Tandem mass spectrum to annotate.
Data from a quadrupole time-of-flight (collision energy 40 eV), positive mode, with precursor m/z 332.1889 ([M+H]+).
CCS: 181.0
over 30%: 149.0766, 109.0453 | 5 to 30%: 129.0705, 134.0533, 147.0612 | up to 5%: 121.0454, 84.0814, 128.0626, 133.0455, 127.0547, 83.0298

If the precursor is [M+H]+, then M = 332.1889 - 1.0073 = 331.1816 Da.
Considering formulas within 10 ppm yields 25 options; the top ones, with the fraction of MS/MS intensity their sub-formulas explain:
C14H23F2N5O2 -1.1 ppm, 89%
C17H22FN5O +2.4 ppm, 100%
C15H27FN3O2P -2.6 ppm, 89%
Since C17H22FN5O explains more fragment intensity than any rival, it was chosen (+2.4 ppm, RDBE 9).
Interpreting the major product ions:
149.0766 C10H10F+, loss of C7H13N5O
147.0612 C10H8F+, loss of C7H15N5O
134.0533 C9H7F+, loss of C8H16N5O
109.0453 C7H6F+, loss of C10H17N5O; fluorobenzyl
Answer: C17H22FN5O, CC(C)c1nnnn1CC(=O)N(C)C(c1ccc(F)cc1)C1CC1
